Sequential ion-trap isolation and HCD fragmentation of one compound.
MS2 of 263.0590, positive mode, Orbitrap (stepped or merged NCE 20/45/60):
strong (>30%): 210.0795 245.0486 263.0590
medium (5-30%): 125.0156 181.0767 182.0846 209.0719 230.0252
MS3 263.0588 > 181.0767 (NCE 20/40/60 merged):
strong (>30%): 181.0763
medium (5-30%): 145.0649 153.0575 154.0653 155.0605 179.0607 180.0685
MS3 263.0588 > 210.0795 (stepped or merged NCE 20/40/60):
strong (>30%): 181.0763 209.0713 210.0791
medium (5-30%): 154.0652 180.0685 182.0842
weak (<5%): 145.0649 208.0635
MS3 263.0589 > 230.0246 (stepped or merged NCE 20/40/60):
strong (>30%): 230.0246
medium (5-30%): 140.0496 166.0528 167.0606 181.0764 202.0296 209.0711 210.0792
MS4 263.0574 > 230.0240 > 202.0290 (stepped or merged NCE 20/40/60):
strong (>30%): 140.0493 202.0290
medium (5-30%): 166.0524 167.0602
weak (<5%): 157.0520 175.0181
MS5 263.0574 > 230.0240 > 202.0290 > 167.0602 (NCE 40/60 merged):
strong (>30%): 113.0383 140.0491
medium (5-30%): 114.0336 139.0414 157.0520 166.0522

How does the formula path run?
C13H12ClN2O2+ -(CH3ClO2)-> C12H9N2+
C13H12ClN2O2+ -(ClH2O)-> C13H10N2O+
C13H12ClN2O2+ -(CH5O)-> C12H7ClN2O+ -(CO)-> C11H7ClN2+ -(Cl)-> C11H7N2+
1. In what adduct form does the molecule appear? [M+H]+
2. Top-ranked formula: C13H11ClN2O2
3. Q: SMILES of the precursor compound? Cc1c(Cl)cccc1Nc1ncccc1C(=O)O
4. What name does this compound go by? Clonixin
